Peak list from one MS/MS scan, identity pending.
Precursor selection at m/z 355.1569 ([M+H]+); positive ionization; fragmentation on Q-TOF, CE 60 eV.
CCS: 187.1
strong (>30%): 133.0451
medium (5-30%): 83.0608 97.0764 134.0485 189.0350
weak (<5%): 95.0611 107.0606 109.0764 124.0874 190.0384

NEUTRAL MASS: 354.1492
PRECURSOR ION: C19H20FN4O2+
FRAGMENTS: 189.0350 C11H6FO2+; 133.0451 C9H6F+; 97.0764 C5H9N2+
FORMULA: C19H19FN4O2
RDBE: 12
GROUPS: amide, secondary amine, benzene ring, piperazine, furan, imidazole, aryl fluoride
SMILES: Cn1ccnc1C1CNCCN1C(=O)c1ccc(-c2ccc(F)cc2)o1
